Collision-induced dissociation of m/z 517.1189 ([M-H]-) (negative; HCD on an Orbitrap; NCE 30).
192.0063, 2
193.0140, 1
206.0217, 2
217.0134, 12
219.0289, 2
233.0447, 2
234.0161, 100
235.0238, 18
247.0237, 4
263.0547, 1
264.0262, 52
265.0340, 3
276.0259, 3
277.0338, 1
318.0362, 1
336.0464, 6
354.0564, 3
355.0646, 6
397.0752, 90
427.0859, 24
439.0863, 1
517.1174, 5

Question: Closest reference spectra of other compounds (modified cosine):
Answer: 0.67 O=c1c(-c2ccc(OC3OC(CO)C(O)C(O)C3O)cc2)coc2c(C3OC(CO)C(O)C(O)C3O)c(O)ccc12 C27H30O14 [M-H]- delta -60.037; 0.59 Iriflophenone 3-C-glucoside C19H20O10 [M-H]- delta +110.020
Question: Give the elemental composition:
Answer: C21H26O15
Question: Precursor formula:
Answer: C21H25O15-
Question: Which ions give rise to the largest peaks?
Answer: 397.0752 C17H17O11-; 264.0262 C12H8O7-; 234.0161 C11H6O6-
Question: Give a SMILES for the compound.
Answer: O=c1ccc2c(O)c(C3OC(CO)C(O)C(O)C3O)c(O)c(OC3OC(CO)C(O)C(O)C3O)c2o1
